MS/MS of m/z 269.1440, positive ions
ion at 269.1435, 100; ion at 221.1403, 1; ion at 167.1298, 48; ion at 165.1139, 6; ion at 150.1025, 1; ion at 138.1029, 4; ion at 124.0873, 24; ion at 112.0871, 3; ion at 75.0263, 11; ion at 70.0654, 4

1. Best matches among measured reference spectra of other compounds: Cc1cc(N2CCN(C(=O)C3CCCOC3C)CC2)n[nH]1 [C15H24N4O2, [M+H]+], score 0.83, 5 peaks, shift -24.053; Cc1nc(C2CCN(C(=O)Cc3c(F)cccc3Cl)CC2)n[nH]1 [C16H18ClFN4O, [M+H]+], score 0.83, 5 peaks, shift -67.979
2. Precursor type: [M+H]+
3. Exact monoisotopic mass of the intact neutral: 268.1358
4. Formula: C12H20N4OS
5. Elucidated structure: CSCCC(=O)N1CCn2c(nnc2C(C)C)C1
6. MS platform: Bruker timsTOF Pro 2
7. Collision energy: 20/40/60 eV combined
8. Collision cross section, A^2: 157.8
